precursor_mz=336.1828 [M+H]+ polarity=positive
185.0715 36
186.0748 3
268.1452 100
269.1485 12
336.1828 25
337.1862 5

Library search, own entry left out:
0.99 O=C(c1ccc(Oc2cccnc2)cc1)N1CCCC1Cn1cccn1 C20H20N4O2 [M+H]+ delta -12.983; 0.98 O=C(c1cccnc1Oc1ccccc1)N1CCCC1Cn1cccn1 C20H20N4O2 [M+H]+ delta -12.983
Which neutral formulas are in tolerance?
C17H26N3O2P (-2.2 ppm), C19H21N5O (+2.7 ppm), C11H22F5N5O (+3.2 ppm), C15H29NO5S (-3.3 ppm); 26 CHNOPSFCl formulas within 10 ppm
Give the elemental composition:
C19H21N5O
Single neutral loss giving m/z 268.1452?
C3H4N2
What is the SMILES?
Cc1ccnn1-c1ccc(C(=O)N2CCCC2Cn2cccn2)cc1
Instrument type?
Bruker timsTOF Pro 2
Collision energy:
20 eV
Collision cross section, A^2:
187.2
